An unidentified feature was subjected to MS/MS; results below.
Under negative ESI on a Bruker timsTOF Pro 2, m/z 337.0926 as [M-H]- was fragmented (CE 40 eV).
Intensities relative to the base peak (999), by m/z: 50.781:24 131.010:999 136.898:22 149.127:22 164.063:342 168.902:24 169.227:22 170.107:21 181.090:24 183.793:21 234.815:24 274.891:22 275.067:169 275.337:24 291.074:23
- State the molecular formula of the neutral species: C15H13F3N4O2
- In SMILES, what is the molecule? Nc1nc(O)cc(C2CCN(C(=O)c3cc(F)c(F)cc3F)C2)n1
- Compound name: 2-amino-6-[1-(2,4,5-trifluorobenzoyl)pyrrolidin-3-yl]pyrimidin-4-ol
